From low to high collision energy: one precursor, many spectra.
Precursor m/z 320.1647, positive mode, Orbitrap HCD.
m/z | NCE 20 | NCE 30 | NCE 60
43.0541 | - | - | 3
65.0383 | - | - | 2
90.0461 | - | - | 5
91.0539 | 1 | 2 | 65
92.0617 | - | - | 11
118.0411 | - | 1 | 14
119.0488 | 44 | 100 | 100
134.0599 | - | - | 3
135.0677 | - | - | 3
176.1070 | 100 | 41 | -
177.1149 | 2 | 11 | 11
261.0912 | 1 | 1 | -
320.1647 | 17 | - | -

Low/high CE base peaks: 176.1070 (C11H14NO+) / 119.0488 (C8H7O+).
Q: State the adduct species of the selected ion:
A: [M+H]+
Q: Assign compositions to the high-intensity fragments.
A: 177.1149 C11H15NO+; 176.1070 C11H14NO+; 119.0488 C8H7O+; 118.0411 C8H6O+; 92.0617 C7H8+; 91.0539 C7H7+
Q: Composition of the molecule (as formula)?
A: C21H21NO2
Q: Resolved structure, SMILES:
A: CCCNC(=O)c1cccc(COc2ccc3ccccc3c2)c1
Q: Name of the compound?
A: 3-[(2-naphthyloxy)methyl]-N-propylbenzamide
